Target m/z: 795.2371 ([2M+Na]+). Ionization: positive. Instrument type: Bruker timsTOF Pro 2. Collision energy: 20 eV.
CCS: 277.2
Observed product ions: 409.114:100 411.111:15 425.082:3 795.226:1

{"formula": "C19H22N4OS2", "precursor_ion": "C38H44N8NaO2S4+"}
